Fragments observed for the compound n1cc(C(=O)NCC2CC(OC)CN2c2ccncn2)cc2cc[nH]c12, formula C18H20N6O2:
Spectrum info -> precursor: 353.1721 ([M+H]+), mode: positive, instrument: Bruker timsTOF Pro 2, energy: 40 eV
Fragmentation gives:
117.0456 16 C7H5N2+
120.0562 2 C6H6N3+
137.0592 2
145.0402 100 C8H5N2O+
152.0823 3 C7H10N3O+
160.0876 10 C9H10N3+
192.1139 8 C10H14N3O+
209.1407 4 C10H17N4O+
Ion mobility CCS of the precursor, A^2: 189.8
